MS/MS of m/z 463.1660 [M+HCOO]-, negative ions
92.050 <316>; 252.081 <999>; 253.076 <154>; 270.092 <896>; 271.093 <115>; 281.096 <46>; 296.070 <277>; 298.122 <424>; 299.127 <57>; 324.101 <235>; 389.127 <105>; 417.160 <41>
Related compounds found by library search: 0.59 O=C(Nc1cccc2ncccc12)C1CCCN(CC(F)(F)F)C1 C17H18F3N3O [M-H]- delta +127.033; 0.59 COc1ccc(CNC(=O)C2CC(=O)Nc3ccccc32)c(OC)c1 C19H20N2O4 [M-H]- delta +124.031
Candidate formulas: C20H26N4O4S (+0.8 ppm), C23H22F4N2O (+2.3 ppm), C13H26F3N6O4P (-6.5 ppm); 154 CHNOPSFCl formulas within 10 ppm
Neutral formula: C20H26N4O4S
Fragmentation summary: 298.122 C13H20N3O3S-; 270.092 C11H16N3O3S-; 252.081 C11H14N3O2S-
Substructures: sulfonamide, urea, benzene ring, pyridine, piperidine
Identify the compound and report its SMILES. CCOc1ccncc1S(=O)(=O)N1CCCCC1CNC(=O)Nc1ccccc1
Proposed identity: 3-({1-[(4-ethoxypyridin-3-yl)sulfonyl]piperidin-2-yl}methyl)-1-phenylurea
Instrument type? Bruker timsTOF Pro 2
Which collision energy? 40 eV
CCS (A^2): 208.2
